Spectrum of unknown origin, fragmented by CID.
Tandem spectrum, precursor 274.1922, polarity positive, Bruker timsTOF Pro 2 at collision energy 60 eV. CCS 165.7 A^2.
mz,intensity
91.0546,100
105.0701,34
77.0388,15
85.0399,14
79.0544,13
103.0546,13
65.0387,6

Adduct [M+H]+ -> M = 274.1922 - 1.0073 = 273.1849 Da
How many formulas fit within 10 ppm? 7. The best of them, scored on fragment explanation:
C13H24FN3O2 -1.2 ppm, 17%
C16H23N3O +3.0 ppm, 100%
C9H20FN9 +8.6 ppm, 93%
C13H27N3OS -9.4 ppm, 17%
With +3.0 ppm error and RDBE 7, C16H23N3O fits the fragments better than the alternatives.
Going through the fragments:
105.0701 C8H9+, loss of C8H15N3O
91.0546 C7H7+, loss of C9H17N3O; benzyl/tropylium
85.0399 C3H5N2O+, loss of C13H19N
79.0544 C6H7+, loss of C10H17N3O
77.0388 C6H5+, loss of C10H19N3O; phenyl
Bond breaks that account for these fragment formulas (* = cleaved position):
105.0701 *C(*)Cc1ccccc1
91.0546 *Cc1ccccc1
85.0399 *c1nnc(C)o1
79.0544 *c1ccccc1
Compound: C(C)(C)(C)C(Cc1ccccc1)NCc1nnc(C)o1; Formula: C16H23N3O
